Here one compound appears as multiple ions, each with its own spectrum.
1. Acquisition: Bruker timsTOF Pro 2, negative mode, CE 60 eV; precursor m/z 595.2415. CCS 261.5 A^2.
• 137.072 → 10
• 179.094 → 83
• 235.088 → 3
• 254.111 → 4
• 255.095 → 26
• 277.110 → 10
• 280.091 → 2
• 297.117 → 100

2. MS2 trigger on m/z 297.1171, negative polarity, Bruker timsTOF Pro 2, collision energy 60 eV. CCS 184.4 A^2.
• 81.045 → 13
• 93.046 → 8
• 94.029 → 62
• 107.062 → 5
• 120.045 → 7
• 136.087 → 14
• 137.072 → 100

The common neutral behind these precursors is 298.1244 from 595.2415 as [2M-H]-, 298.1244 from 297.1171 as [M-H]-.
- Which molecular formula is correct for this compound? C13H16F2N4O2
- Determine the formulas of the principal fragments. from the [2M-H]- precursor, 297.117 C13H15F2N4O2-, 277.110 C13H14FN4O2-, 254.111 C12H14F2N3O-, 179.094 C8H11N4O-, 137.072 C7H9N2O-
- State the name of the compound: 2-amino-6-[1-(3,3-difluorocyclobutanecarbonyl)pyrrolidin-3-yl]pyrimidin-4-ol
- Canonical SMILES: Nc1nc(O)cc(C2CCN(C(=O)C3CC(F)(F)C3)C2)n1
